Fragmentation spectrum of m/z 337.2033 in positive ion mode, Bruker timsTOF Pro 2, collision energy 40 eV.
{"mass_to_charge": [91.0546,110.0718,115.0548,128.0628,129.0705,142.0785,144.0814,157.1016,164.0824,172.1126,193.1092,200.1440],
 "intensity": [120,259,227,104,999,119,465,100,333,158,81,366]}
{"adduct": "[M+H]+", "formula": "C20H24N4O", "diagnostic_ions": "91.0546 = benzyl/tropylium", "smiles": "Cn1cc(N2CCC(N3Cc4ccccc4C4(CCC4)C3)C2=O)cn1"}
